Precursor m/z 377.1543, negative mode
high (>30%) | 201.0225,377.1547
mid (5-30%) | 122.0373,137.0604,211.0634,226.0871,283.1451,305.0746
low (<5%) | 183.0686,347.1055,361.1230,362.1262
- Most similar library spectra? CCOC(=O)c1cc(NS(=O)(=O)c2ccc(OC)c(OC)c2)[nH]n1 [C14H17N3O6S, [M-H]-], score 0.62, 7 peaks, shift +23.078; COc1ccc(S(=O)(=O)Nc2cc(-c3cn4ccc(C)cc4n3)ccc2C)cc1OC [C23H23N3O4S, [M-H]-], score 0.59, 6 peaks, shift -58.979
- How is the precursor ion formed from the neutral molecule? [M-H]-
- So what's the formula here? C19H26N2O4S
- Assign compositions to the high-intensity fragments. 201.0225 C8H9O4S-, 137.0604 C8H9O2-, 122.0373 C7H6O2-
- Functional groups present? methoxy, tertiary amine, aniline nitrogen, sulfonamide, benzene ring
- Report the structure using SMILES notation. CCN(CC)Cc1ccc(NS(=O)(=O)c2ccc(OC)c(OC)c2)cc1
- Which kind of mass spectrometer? Bruker timsTOF Pro 2
- Which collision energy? stepped 20/40/60 eV
- Collision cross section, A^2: 197.2
